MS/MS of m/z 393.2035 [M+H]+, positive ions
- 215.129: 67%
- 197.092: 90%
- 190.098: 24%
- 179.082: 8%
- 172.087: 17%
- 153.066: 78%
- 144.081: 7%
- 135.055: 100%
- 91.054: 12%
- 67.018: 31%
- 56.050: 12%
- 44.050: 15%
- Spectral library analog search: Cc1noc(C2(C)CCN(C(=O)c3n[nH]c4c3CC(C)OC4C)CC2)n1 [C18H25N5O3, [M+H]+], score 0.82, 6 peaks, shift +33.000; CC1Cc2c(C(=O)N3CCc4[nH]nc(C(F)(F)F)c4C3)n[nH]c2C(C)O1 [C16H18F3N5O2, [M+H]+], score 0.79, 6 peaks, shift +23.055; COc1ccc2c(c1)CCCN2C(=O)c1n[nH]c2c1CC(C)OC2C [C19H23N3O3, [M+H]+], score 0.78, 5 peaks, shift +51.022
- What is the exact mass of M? 392.1961
- Formula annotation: C21H24N6O2
- Which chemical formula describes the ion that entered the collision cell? C21H25N6O2+
- Count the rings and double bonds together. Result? 13
- Candidate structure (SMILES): c1ccc(Cc2nnc3n2CCN(C(=O)c2n[nH]c4c2CC(C)OC4C)C3)cc1
- Which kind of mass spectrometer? Orbitrap ID-X
- Energy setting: 60% (normalized)
